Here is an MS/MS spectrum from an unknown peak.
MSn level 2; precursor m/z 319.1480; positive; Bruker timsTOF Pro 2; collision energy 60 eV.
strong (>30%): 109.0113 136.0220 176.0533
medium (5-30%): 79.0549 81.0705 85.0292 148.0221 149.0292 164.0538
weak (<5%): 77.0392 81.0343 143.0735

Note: [M+H]+ assumed; M = 319.1480 - 1.0073 = 318.1407 Da.
45 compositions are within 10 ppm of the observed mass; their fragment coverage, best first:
C17H22N2O2S +1.6 ppm, 96%
C10H19FN8OS +6.5 ppm, 96%
C8H24FN6O2PS +1.3 ppm, 54%
C14H20F2N2O4 +5.1 ppm, 52%
Fragment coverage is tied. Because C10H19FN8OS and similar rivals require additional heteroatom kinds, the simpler C17H22N2O2S is chosen (+1.6 ppm; RDBE 8).
Breaking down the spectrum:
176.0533 C10H10NS+, loss of C7H13NO2
164.0538 C9H10NS+, loss of C8H13NO2
148.0221 C8H6NS+, loss of C9H17NO2
136.0220 C7H6NS+, loss of C10H17NO2
85.0292 C4H5O2+, loss of C13H18N2S
Conclusion: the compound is CC(CNC(=O)CCC1CCCO1)c1nc2ccccc2s1, formula C17H22N2O2S.
